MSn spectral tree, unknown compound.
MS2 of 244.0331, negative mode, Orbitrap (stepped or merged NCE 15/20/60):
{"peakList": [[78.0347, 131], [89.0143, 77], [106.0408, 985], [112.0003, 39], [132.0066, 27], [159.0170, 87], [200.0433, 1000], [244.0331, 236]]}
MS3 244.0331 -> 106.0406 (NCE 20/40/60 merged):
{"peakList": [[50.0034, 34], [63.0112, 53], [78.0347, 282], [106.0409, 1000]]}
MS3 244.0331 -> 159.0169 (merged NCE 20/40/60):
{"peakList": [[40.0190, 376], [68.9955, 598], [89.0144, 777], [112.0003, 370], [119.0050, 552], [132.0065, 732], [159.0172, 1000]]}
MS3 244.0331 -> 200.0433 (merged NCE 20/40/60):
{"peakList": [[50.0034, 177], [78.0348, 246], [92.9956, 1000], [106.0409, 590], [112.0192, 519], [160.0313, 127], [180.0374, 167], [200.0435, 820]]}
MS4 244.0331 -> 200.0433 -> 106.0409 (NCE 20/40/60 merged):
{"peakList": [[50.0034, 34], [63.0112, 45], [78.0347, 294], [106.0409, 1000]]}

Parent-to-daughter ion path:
C9H5F3N3O2- -(CO2)-> C8H5F3N3-
- The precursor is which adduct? [M-H]-
- Top-ranked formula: C9H6F3N3O2
- Give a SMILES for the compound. n1c(C(=O)O)cc(C(F)(F)F)n2nc(C)cc12
- Name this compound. 2-methyl-7-(trifluoromethyl)pyrazolo[1,5-a]pyrimidine-5-carboxylic acid
